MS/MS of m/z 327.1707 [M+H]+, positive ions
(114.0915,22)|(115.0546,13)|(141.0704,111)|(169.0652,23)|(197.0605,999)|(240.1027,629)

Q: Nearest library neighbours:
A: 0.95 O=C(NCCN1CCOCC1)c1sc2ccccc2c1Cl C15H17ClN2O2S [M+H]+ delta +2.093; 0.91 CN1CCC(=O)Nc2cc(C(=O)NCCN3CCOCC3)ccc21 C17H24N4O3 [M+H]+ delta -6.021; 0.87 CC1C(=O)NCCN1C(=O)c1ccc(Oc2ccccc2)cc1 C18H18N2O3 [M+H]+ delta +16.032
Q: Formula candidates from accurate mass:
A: C12H22N8OS (-0.9 ppm), C19H22N2O3 (+1.2 ppm), C13H28Cl2N4O (-1.8 ppm), C9H20F6N6 (-5.9 ppm), C14H20F2N6O (-9.9 ppm); 42 CHNOPSFCl formulas within 10 ppm
Q: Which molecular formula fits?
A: C19H22N2O3
Q: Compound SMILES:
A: O=C(NCCN1CCOCC1)c1ccc(Oc2ccccc2)cc1
Q: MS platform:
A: Bruker timsTOF Pro 2
Q: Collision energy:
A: 40 eV
Q: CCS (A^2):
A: 185.3
